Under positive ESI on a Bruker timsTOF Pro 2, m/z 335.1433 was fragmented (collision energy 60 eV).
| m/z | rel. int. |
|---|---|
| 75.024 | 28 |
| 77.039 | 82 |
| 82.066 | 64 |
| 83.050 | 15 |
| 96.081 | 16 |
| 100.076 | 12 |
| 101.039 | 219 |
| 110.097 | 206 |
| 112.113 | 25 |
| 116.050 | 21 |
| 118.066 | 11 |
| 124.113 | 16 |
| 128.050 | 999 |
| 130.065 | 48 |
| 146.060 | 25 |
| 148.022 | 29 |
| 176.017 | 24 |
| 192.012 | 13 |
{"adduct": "[M+H]+", "formula": "C17H22N2O3S", "smiles": "CC(C)C1(CO)CCN(S(=O)(=O)c2cccc3cccnc23)C1"}
